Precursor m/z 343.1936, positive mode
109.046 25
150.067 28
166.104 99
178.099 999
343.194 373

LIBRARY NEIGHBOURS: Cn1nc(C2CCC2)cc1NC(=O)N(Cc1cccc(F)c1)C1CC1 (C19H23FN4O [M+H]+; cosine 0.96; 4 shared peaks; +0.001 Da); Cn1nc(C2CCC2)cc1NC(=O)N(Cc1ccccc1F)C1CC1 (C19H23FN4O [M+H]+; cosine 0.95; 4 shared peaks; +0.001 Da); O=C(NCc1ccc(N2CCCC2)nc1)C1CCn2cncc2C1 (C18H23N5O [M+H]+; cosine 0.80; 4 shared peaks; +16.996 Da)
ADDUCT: [M+H]+
CANDIDATE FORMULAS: C19H23FN4O (+2.1 ppm), C9H24F2N10S (-3.2 ppm), C15H29ClF2N2O2 (-6.5 ppm), C16H27FN4OS (-7.7 ppm); 42 CHNOPSFCl formulas within 10 ppm
FORMULA: C19H23FN4O
FRAGMENTS: 178.099 C9H12N3O+, 166.104 C10H13FN+
SMILES: Cn1nc(C2CCC2)cc1NC(=O)N(Cc1ccc(F)cc1)C1CC1
NAME: 3-(3-cyclobutyl-1-methyl-1H-pyrazol-5-yl)-1-cyclopropyl-1-[(4-fluorophenyl)methyl]urea
INSTRUMENT: Bruker timsTOF Pro 2
COLLISION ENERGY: 20 eV
CCS: 189.6
